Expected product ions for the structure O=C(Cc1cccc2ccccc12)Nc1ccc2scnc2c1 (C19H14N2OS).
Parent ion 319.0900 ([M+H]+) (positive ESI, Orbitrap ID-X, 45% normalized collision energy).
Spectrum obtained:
mz,intensity,formula
128.0617,3,C10H8+
141.0695,86,C11H9+
143.0851,10,C11H11+
151.0320,100,C7H7N2S+
152.0161,3,
177.0114,20,C8H5N2OS+
319.0903,4,C19H15N2OS+
